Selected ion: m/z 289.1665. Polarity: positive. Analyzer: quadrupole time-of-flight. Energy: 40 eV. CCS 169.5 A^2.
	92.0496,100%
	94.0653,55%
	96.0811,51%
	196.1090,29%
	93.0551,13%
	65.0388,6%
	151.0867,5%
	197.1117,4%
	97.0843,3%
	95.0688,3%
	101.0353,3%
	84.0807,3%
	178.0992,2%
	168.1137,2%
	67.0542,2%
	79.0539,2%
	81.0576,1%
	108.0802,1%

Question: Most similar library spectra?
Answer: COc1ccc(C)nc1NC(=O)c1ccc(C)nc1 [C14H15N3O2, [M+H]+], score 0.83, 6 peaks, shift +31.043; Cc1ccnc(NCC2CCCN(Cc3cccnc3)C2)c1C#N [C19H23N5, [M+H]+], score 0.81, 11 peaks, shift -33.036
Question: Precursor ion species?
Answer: [M+H]+
Question: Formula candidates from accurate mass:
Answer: C15H20N4O2 (+2.1 ppm), C9H22F2N4O4 (-5.9 ppm), C14H24O6 (+6.7 ppm); 15 CHNOPSFCl formulas within 10 ppm
Question: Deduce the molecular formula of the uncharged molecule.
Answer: C15H20N4O2
Question: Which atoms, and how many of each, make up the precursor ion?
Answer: C15H21N4O2+
Question: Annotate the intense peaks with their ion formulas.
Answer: 196.1090 C9H14N3O2+, 151.0867 C8H11N2O+, 96.0811 C6H10N+, 94.0653 C6H8N+, 92.0496 C6H6N+, 65.0388 C5H5+
Question: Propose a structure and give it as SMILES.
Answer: n1cccc(CN2CCCC(CN3C(=O)CNC3=O)C2)c1
